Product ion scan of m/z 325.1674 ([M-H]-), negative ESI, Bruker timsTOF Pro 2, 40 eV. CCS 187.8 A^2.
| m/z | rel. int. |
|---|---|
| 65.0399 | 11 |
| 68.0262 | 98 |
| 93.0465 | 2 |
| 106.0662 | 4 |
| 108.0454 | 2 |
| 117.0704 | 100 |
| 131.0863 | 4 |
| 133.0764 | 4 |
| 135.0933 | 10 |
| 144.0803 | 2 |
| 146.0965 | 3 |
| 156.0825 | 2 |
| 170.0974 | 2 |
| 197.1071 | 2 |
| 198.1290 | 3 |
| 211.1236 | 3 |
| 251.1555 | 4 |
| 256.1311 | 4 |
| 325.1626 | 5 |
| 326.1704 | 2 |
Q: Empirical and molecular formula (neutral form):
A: C18H22N4O2
Q: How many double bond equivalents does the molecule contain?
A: 10
Q: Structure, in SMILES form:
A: O=C(O)C1CC(NCc2ccc(C3CC3)cc2)C(n2ccnn2)C1
Q: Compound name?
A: (3R,4S)-3-{[(4-cyclopropylphenyl)methyl]amino}-4-(1H-1,2,3-triazol-1-yl)cyclopentane-1-carboxylic acid
